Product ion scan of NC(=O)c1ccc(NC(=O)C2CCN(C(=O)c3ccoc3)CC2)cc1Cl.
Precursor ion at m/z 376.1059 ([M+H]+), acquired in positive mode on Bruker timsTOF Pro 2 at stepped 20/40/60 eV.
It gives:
DOMINANT (over 30%):
95.013 [C5H3O2+], 359.081 [C18H16ClN2O4+]
INTERMEDIATE (5 to 30%):
154.006 [C7H5ClNO+], 178.087 [C10H12NO2+], 206.082 [C11H12NO3+], 376.107 [C18H19ClN3O4+]
MINOR (up to 5%):
124.040 [C6H6NO2+], 171.033 [C7H8ClN2O+]
CCS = 177.8
